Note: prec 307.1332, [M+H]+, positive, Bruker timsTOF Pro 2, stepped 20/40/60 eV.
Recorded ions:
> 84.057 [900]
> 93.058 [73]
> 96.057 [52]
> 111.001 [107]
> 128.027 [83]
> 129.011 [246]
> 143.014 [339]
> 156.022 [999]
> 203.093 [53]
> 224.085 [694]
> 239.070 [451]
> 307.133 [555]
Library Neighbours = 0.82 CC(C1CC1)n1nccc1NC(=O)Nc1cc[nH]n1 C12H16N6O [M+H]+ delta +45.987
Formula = C15H19ClN4O
Fragments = 224.085 C12H15ClNO+; 156.022 C7H7ClNO+; 84.057 C3H6N3+
Groups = aniline nitrogen, benzene ring, aryl chloride
Smiles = n1cnc(CNc2cc(Cl)ccc2OCC2CCC2)n1C
Name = 5-chloro-2-(cyclobutylmethoxy)-N-[(1-methyl-1H-1,2,4-triazol-5-yl)methyl]aniline
